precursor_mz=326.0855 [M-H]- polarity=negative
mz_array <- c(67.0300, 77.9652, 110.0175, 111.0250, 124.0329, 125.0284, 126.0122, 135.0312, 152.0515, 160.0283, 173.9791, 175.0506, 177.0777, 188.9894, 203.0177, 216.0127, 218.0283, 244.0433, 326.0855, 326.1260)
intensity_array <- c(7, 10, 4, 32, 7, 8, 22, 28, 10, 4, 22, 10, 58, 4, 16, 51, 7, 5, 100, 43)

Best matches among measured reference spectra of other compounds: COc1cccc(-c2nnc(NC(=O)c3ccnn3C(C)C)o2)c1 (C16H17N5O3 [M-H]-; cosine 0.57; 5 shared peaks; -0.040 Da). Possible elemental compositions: C12H16F3NO6 (-0.6 ppm), C9H19FN5O3PS (-0.8 ppm), C6H17F4N7S2 (+1.5 ppm), C15H18FNO4S (-3.9 ppm); 32 CHNOPSFCl formulas within 5 ppm. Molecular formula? C15H18FNO4S. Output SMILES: CCOc1ccc(S(=O)(=O)NC(C)Cc2ccoc2)cc1F. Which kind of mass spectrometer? Orbitrap ID-X. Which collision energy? NCE 20/45/60 merged.
